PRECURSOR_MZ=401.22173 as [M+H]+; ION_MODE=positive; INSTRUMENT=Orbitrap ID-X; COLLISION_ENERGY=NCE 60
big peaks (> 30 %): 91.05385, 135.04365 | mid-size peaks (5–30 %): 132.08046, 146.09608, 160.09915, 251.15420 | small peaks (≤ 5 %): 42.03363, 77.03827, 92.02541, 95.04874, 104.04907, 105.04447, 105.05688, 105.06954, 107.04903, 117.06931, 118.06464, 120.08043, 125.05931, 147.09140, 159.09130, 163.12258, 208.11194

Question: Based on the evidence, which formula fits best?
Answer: C26H28N2O2
Question: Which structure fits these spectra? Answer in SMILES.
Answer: O(C)c1ccc(C(=O)CC(c2ccccc2)N2CCN(c3ccccc3)CC2)cc1
